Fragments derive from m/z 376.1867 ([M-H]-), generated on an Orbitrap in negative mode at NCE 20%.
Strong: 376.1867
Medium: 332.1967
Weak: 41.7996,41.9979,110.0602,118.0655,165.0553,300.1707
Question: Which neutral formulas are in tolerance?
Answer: C12H24FN9O4 (+1.2 ppm), C17H29F2N3O2S (-2.3 ppm), C19H27N3O5 (-2.9 ppm), C17H26F3N3O3 (+3.6 ppm), C15H23N9O3 (+4.2 ppm); 30 CHNOPSFCl formulas within 5 ppm
Question: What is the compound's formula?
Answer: C19H27N3O5
Question: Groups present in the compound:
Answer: carboxylic acid, amide, methoxy, urea, benzene ring, piperidine
Question: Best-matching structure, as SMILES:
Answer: COc1cc(C(=O)O)ccc1CCNC(=O)C1CCN(C(=O)N(C)C)CC1
